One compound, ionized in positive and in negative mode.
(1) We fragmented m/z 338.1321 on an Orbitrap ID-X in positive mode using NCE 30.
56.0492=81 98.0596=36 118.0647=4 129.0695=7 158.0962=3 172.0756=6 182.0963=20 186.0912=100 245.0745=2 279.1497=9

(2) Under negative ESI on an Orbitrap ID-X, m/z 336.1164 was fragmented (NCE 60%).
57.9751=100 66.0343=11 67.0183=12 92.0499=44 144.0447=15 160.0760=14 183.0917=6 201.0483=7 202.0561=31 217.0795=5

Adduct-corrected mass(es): 337.1248 from 338.1321 as [M+H]+; 337.1237 from 336.1164 as [M-H]-.
1. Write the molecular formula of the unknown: C19H19N3OS
2. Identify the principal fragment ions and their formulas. from the [M+H]+ precursor, 279.1497 C18H19N2O+, 186.0912 C12H12NO+, 129.0695 C10H9+, 98.0596 C5H8NO+, 56.0492 C3H6N+
3. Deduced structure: CC1=C(C(=O)Nc2ccccc2)C(c2ccccc2)NC(=S)N1C
4. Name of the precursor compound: 1,6-dimethyl-N,4-diphenyl-2-thioxo-1,2,3,4-tetrahydropyrimidine-5-carboxamide
